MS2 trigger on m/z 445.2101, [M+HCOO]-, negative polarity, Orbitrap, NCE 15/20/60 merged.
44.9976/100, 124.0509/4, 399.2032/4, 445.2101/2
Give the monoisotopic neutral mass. 400.2111. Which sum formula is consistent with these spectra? C21H28N4O4. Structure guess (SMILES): C1CN(c2ccnc(OC)n2)CCC1CC(=O)NCc1cc(OC)cc(OC)c1. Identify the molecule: N-[(3,5-DIMETHOXYPHENYL)METHYL]-2-[1-(2-METHOXYPYRIMIDIN-4-YL)PIPERIDIN-4-YL]ACETAMIDE.
